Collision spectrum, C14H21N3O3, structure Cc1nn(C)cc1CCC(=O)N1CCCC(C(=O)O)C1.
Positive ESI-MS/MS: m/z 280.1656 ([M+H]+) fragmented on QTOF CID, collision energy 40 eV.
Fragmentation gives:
peak & m/z (Th) & norm. int. (%) & ion \\
1 & 68.050 & 2.9 & C4H6N+ \\
2 & 84.081 & 18.8 & C5H10N+ \\
3 & 97.077 & 2.1 & C5H9N2+ \\
4 & 109.077 & 100.0 & C6H9N2+ \\
5 & 112.077 & 13.2 & C6H10NO+ \\
6 & 130.087 & 7.1 & C6H12NO2+ \\
7 & 151.088 & 7.9 & C8H11N2O+ \\
